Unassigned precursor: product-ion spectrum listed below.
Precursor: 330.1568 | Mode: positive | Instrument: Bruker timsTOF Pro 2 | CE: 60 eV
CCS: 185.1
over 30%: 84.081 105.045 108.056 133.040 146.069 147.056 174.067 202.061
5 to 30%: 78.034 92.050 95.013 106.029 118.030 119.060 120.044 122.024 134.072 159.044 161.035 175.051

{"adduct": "[M+H]+", "formula": "C16H19N5O3", "smiles": "Cn1cc(-n2cc(C(=O)NC3CCCCNC3=O)ccc2=O)cn1"}
